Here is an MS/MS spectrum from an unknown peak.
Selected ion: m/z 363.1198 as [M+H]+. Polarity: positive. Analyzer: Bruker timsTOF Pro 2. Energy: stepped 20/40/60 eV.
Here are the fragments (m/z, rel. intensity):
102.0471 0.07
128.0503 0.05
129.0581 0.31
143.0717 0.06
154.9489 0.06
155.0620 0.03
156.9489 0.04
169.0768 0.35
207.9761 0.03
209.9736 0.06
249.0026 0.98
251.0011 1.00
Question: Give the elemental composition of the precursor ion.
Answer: C17H24BrN4+
Question: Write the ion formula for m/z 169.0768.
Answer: C11H9N2+
Question: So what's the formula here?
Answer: C17H23BrN4
Question: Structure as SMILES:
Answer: Cc1nn(-c2ccc(Br)cc2)cc1CN(C)C1CCNCC1
